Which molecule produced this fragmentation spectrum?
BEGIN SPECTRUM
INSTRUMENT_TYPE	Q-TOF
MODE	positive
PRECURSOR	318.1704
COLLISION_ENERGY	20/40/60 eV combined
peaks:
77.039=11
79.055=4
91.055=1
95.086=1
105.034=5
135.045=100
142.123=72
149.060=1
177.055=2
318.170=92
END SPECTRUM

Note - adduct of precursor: [M+H]+. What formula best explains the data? C18H23NO4. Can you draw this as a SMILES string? O=C(CCc1ccc2c(c1)OCO2)N1CCC2(CCOCC2)C1.
